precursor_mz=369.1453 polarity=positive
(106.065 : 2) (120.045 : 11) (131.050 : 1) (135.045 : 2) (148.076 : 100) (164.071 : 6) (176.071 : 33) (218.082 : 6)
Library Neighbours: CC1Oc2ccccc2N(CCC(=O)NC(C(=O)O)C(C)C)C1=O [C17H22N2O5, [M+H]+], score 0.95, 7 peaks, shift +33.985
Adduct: [M+H]+
Formula: C20H20N2O5
Fragments: 218.082 C12H12NO3+; 176.071 C10H10NO2+; 164.071 C9H10NO2+; 148.076 C9H10NO+; 120.045 C7H6NO+
Groups: carboxylic acid, amide, lactam, benzene ring
Smiles: CC1Oc2ccccc2N(CCC(=O)NC(C(=O)O)c2ccccc2)C1=O
Instrument: Bruker timsTOF Pro 2
Collision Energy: 40 eV
Ccs: 189.7
